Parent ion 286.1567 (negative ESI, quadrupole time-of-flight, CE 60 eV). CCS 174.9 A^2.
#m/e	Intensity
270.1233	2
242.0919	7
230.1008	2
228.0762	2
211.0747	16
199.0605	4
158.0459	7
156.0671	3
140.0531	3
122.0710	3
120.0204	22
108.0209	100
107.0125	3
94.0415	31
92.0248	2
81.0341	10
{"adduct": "[M-H]-", "neutral_mass": "287.1634", "candidate_formulas": "C8H23ClFN7O (+1.1 ppm), C11H24F3N3S (-1.1 ppm), C16H21N3O2 (+2.1 ppm), C11H22ClN7 (+5.1 ppm), C11H21F4N3O (+6.6 ppm); 14 CHNOPSFCl formulas within 10 ppm", "formula": "C16H21N3O2", "fragments": "242.0919 C13H12N3O2-, 120.0204 C5H2N3O-, 108.0209 C4H2N3O-, 94.0415 C4H4N3-", "rdbe": "8", "smiles": "COCc1ccc(C(=O)Nc2ccnn2CC(C)C)cc1"}
